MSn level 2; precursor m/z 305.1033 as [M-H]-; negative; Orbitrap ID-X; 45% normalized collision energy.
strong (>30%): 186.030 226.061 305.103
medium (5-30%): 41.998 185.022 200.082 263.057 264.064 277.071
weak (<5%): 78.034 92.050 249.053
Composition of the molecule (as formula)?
C17H14N4O2
Peaks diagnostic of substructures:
41.998 = cyanate
Rings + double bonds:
13
Propose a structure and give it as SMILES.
C1CC1n1cnc2ccc(NC(=O)c3cccnc3)cc2c1=O
